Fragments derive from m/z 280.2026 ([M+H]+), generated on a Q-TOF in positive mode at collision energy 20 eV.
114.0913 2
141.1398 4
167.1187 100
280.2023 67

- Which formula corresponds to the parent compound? C15H25N3O2
- Which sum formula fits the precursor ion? C15H26N3O2+
- Determine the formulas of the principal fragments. 167.1187 C9H15N2O+, 141.1398 C8H17N2+
- Anyone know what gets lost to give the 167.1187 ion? C6H11NO
- Key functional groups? tertiary amine; urea; pyrrolidine
- Canonical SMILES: O=C(NCC1CCN(C2CC2)C1)NC1CC2CCC1O2
- Give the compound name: 3-[(1-cyclopropylpyrrolidin-3-yl)methyl]-1-{7-oxabicyclo[2.2.1]heptan-2-yl}urea
